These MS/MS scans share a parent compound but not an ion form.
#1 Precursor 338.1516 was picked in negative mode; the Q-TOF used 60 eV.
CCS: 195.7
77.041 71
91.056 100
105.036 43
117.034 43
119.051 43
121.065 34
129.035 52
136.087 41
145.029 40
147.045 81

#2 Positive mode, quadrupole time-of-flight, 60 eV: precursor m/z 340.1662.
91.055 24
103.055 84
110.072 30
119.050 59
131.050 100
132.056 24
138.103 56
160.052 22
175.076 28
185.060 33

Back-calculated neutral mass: 339.1589 from 338.1516 as [M-H]-, 339.1589 from 340.1662 as [M+H]+.
Formula: C19H21N3O3
Fragments: from the [M-H]- precursor, 147.045 C9H7O2-, 129.035 C9H5O-, 119.051 C8H7O-, 91.056 C7H7-, 77.041 C6H5-
Smiles: Cn1nc2c(c1NC(=O)C1CC1c1ccc3c(c1)OCCO3)CCC2
